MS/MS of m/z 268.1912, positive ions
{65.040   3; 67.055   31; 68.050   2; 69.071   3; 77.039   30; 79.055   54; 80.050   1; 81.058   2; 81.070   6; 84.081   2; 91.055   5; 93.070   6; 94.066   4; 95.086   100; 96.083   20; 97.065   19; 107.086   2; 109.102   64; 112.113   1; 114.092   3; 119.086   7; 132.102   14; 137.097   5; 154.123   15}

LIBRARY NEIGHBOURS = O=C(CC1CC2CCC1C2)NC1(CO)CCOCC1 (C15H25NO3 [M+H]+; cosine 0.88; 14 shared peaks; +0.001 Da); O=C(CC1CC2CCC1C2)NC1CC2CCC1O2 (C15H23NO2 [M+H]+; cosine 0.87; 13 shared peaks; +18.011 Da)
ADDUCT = [M+H]+
CANDIDATE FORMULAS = C8H25N7OS (-0.8 ppm), C15H25NO3 (+1.8 ppm), C12H26FNO4 (-2.5 ppm), C13H27F2NS (+2.6 ppm), C13H22FN5 (-7.5 ppm); 8 CHNOPSFCl formulas within 10 ppm
FORMULA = C15H25NO3
SMILES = O=C(CC1CC2CCC1C2)NC1CC(CO)(CO)C1
NAME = 2-{bicyclo[2.2.1]heptan-2-yl}-N-[3,3-bis(hydroxymethyl)cyclobutyl]acetamide
INSTRUMENT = Bruker timsTOF Pro 2
COLLISION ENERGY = 40 eV
CCS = 168.9
